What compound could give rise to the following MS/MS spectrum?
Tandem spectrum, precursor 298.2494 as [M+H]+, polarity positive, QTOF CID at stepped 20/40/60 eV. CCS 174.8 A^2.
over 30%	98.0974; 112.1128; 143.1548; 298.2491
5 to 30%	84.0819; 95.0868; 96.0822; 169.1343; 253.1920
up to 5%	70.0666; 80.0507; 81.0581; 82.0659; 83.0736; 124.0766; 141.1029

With [M+H]+ as the ion type, we get M = 298.2494 - 1.0073 = 297.2421.
3 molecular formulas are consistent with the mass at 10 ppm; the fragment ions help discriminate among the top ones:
C16H31N3O2 +1.7 ppm, 74%
C9H28FN9O +6.9 ppm, 36%
C14H30F3N3 +9.9 ppm, 36%
Unlike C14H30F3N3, C16H31N3O2 can explain m/z 169.1343, namely as C9H17N2O+.
Going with C16H31N3O2 here - most fragments fit it, +1.7 ppm off, RDBE 3.
Breaking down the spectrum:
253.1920 C14H25N2O2+, loss of dimethylamine or ethylamine (C2H7N)
169.1343 C9H17N2O+, loss of C7H15NO
143.1548 C8H19N2+, loss of C8H13NO2
112.1128 C7H14N+, loss of C9H18N2O2
98.0974 C6H12N+, loss of C10H20N2O2
96.0822 C6H10N+, loss of C10H22N2O2
84.0819 C5H10N+, loss of C11H22N2O2
The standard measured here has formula C16H31N3O2 and structure CN(CC1(N(C)C)CCC1)C(=O)NC1CCCC1CCO.
